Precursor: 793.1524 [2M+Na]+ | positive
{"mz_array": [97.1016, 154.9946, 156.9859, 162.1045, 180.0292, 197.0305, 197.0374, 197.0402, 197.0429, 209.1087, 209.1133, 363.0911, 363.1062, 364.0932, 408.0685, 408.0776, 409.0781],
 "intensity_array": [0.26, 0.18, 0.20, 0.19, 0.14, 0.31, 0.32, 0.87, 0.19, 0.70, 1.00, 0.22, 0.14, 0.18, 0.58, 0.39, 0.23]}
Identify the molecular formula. C17H20FNO4S2. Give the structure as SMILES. COc1ccc(S(=O)(=O)N2CC(CO)C(c3ccsc3)C2)c(C)c1F. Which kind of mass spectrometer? Bruker timsTOF Pro 2. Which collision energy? 60 eV. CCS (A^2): 283.3.
